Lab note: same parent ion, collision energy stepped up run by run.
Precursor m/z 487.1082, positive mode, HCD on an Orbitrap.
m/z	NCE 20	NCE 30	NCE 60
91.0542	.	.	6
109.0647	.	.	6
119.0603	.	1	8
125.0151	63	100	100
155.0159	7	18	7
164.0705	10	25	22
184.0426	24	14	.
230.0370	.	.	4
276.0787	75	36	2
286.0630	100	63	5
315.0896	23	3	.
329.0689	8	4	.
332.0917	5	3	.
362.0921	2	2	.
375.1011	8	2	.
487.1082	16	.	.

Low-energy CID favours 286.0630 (C16H13ClNO2+), whereas high-energy CID favours 125.0151 (C7H6Cl+).
Question: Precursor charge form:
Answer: [M+H]+
Question: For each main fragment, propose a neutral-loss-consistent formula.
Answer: 315.0896 C17H16ClN2O2+, 286.0630 C16H13ClNO2+, 184.0426 C8H10NO2S+, 164.0705 C9H10NO2+, 155.0159 C7H7O2S+, 125.0151 C7H6Cl+
Question: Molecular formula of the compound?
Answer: C24H23ClN2O5S
Question: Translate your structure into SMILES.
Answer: Cc1ccc(S(=O)(=O)N(CC(=O)Nc2ccc3c(c2)OCCO3)Cc2ccc(Cl)cc2)cc1
